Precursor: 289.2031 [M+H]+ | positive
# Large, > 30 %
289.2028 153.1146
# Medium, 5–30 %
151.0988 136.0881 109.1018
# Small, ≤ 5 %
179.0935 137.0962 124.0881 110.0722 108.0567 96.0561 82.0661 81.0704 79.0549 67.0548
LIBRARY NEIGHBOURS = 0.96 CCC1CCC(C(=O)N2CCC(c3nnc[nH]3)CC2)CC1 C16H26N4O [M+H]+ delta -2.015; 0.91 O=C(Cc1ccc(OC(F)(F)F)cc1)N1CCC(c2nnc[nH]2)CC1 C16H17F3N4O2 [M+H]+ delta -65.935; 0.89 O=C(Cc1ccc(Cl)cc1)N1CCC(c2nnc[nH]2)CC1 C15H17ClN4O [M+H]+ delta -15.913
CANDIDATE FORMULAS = C13H25FN4O2 (-1.1 ppm), C16H24N4O (+2.8 ppm), C11H24F4N4 (+7.3 ppm), C9H21FN10 (+8.2 ppm), C13H28N4OS (-8.9 ppm); 9 CHNOPSFCl formulas within 10 ppm
FORMULA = C16H24N4O
SMILES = O=C(C1CCC2CC2CC1)N1CCC(c2nnc[nH]2)CC1
INSTRUMENT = Bruker timsTOF Pro 2
COLLISION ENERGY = stepped 20/40/60 eV
CCS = 172.8
